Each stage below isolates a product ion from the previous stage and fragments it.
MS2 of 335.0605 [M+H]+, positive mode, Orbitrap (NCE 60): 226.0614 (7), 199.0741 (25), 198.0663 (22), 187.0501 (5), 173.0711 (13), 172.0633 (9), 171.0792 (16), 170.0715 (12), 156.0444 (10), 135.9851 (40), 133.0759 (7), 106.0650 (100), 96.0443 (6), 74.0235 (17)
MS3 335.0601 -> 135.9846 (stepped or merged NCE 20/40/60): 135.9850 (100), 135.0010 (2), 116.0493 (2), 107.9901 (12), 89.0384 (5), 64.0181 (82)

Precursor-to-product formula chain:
C17H11N4O2S+ -(C11H9N3O)-> C6H2NOS+
formula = C17H10N4O2S
smiles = N#Cc1ccsc1C(=O)Nc1ccc2nc(-c3ccco3)[nH]c2c1
